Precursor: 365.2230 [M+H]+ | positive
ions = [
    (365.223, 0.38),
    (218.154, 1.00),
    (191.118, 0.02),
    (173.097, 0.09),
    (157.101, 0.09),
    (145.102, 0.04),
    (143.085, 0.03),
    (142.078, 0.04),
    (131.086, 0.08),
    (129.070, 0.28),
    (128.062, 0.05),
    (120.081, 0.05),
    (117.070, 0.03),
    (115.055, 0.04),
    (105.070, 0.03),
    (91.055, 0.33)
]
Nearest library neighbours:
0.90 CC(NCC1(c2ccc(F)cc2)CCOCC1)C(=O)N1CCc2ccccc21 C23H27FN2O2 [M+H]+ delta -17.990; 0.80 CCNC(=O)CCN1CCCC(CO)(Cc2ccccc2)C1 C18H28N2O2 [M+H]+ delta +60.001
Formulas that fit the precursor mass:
C23H28N2O2 (+1.8 ppm), C18H29ClN6 (+4.1 ppm), C17H33ClN2O4 (+7.8 ppm), C16H33N2O5P (+8.3 ppm), C20H29F5 (-8.8 ppm); 35 CHNOPSFCl formulas within 10 ppm
Chemical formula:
C23H28N2O2
Give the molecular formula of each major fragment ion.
218.154 C14H20NO+; 173.097 C12H13O+; 157.101 C12H13+; 129.070 C10H9+; 91.055 C7H7+
Sum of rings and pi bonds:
11
Annotated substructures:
amide, secondary amine, benzene ring
Annotated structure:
CC(NCC1(c2ccccc2)CCOCC1)C(=O)N1CCc2ccccc21
Instrument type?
Bruker timsTOF Pro 2
Energy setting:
stepped 20/40/60 eV
Collision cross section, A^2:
194.8
